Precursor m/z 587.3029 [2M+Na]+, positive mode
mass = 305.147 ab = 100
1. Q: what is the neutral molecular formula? C14H22N2O4
2. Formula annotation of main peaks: 305.147 C14H22N2NaO4+
3. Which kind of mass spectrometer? Bruker timsTOF Pro 2
4. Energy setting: 40 eV
5. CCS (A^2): 226.7
